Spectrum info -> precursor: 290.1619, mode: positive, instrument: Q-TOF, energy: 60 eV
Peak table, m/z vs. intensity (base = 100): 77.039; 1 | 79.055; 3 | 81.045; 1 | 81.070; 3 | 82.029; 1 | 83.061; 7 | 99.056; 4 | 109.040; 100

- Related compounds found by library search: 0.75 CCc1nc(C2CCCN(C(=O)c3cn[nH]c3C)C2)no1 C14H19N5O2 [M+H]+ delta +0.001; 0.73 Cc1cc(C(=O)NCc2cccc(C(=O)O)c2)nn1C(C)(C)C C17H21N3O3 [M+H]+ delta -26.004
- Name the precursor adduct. [M+H]+
- Candidate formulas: C9H22F3N5S (-0.6 ppm), C14H19N5O2 (+2.6 ppm), C11H23ClF3N3 (+4.7 ppm); 13 CHNOPSFCl formulas within 10 ppm
- Determine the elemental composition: C14H19N5O2
- What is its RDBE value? 8
- Predicted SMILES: Cc1nnc(CC2CCC(NC(=O)c3ccnn3C)C2)o1
- Assigned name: 1-methyl-N-[(1S,3R)-3-[(5-methyl-1,3,4-oxadiazol-2-yl)methyl]cyclopentyl]-1H-pyrazole-5-carboxamide
